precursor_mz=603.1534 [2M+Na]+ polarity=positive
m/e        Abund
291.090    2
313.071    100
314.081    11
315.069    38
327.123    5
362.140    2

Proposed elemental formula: C15H15ClN2O2
Ion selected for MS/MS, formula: C30H30Cl2N4NaO4+
Label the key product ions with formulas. 313.071 C15H15ClN2NaO2+
MS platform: Bruker timsTOF Pro 2
CE: stepped 20/40 eV
Collision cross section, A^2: 257.3
